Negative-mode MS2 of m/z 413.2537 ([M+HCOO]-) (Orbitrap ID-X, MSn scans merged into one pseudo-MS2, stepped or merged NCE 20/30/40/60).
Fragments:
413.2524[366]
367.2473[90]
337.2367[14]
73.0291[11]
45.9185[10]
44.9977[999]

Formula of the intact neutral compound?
C21H36O5
Annotated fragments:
367.2473 C21H35O5-
Neutral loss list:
CH2O2 (formic acid from the adduct) to 367.2473
Chemical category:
Hydroxysteroids
So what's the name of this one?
Cortol
Proposed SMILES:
CC12CCC(O)CC1CCC1C2C(O)CC2(C)C1CCC2(O)C(O)CO
